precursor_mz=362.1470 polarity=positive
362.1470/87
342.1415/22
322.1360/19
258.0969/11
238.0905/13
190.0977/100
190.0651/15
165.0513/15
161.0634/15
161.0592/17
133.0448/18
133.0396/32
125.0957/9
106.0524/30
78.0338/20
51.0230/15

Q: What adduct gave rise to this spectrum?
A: [M+H]+
Q: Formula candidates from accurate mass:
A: C13H20FN5O6 (-0.1 ppm), C19H18F3N3O (-1.3 ppm), C16H19F4N3O2 (-4.5 ppm); 37 CHNOPSFCl formulas within 5 ppm
Q: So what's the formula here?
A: C19H18F3N3O
Q: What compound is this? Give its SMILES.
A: O=C(NC1CC1)c1ccc(N2CCc3cccc(C(F)(F)F)c3C2)nc1
Q: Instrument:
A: Orbitrap ID-X, MSn scans merged into one pseudo-MS2
Q: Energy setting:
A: merged NCE 20/40/45/60
